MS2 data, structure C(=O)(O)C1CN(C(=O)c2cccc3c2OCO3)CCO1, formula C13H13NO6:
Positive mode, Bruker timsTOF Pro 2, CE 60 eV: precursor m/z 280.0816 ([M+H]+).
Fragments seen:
(149.024,100) C8H5O3+;(121.029,18) C7H5O2+;(91.018,9) C6H3O+;(77.040,5) C6H5+;(93.034,5) C6H5O+;(65.039,3) C5H5+
